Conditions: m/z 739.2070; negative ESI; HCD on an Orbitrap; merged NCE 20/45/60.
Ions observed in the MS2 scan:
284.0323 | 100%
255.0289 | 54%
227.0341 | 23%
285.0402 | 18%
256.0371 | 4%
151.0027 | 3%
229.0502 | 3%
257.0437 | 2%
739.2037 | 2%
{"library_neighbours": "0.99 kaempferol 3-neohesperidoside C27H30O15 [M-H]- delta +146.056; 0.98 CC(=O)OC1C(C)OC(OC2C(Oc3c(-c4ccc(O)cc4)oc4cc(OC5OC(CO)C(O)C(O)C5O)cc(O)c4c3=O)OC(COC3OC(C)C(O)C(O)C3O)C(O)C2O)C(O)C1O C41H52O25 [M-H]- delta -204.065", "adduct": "[M-H]-", "formula": "C33H40O19", "diagnostic_ions": "151.0027 = flavonoid A-ring RDA ion (1,3A-)", "class": "Phenylpropanoids and polyketides > Flavonoids > Flavonoid glycosides", "np_class": "Shikimates and Phenylpropanoids; Flavonoids", "name": "Clitorin", "smiles": "CC1OC(OCC2OC(Oc3c(-c4ccc(O)cc4)oc4cc(O)cc(O)c4c3=O)C(OC3OC(C)C(O)C(O)C3O)C(O)C2O)C(O)C(O)C1O", "reported_from": "Lysimachia nummularia, Lysimachia fortunei, Lysimachia christinae and 11 more"}
